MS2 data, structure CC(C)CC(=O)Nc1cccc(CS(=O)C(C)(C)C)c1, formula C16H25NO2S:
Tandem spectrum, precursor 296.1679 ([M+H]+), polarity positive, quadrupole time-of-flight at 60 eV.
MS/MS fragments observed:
Abundant (> 30 %) at m/z 106.066, 79.056.
Less abundant (5–30 %) at m/z 91.056, 77.039, 108.082, 94.066, 107.074, 93.058, 134.062.
Low abundance (≤ 5 %) at m/z 130.068, 92.054, 117.070, 83.048, 107.079, 81.069.
